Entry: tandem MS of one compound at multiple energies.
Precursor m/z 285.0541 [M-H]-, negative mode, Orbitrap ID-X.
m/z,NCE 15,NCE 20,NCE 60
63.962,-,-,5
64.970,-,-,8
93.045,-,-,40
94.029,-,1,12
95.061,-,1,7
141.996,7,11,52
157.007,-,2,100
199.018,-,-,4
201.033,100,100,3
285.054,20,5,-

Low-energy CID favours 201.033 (C7H9N2O3S-), whereas high-energy CID favours 157.007 (C5H5N2O2S-).
Determine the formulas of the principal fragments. 201.033 C7H9N2O3S-, 157.007 C5H5N2O2S-, 141.996 C5H4NO2S-, 94.029 C5H4NO-. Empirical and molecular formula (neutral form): C11H14N2O5S. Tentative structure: O=C(O)CC1CN(S(=O)(=O)c2cccnc2)CCO1.
